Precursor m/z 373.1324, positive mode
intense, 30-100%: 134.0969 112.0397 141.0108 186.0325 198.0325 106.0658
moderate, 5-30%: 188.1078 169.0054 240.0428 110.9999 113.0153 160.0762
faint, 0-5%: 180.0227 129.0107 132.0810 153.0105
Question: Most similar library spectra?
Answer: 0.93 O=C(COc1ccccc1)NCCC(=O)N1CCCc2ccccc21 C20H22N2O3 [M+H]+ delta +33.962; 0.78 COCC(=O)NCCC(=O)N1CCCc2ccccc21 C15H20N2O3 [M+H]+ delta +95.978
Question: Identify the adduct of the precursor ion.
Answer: [M+H]+
Question: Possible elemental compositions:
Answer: C20H21ClN2O3 (+2.8 ppm), C15H19ClF2N6O (-6.9 ppm), C21H16N4O3 (+7.7 ppm), C11H14F2N10O3 (+8.8 ppm); 112 CHNOPSFCl formulas within 10 ppm
Question: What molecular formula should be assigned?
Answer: C20H21ClN2O3
Question: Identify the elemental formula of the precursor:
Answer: C20H22ClN2O3+
Question: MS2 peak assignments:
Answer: 198.0325 C9H9ClNO2+; 186.0325 C8H9ClNO2+; 141.0108 C7H6ClO+; 134.0969 C9H12N+; 112.0397 C5H6NO2+
Question: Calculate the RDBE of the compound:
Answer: 11
Question: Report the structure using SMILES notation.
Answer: O=C(COc1cccc(Cl)c1)NCCC(=O)N1CCCc2ccccc21
Question: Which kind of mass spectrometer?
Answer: Bruker timsTOF Pro 2
Question: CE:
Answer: 40 eV
Question: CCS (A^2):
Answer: 194.6
